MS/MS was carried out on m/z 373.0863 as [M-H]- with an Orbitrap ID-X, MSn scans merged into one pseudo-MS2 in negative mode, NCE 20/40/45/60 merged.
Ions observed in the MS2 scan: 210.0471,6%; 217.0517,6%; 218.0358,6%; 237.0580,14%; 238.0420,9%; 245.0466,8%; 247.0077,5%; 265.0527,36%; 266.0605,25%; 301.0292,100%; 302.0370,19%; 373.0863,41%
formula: C18H16ClFN4O2
fragments: 301.0292 C14H7ClFN4O-, 265.0527 C14H6FN4O-, 245.0466 C14H5N4O-, 237.0580 C13H6FN4-
smiles: Nc1cc2c(Nc3ccc(F)c(Cl)c3)ncnc2cc1OC1CCOC1
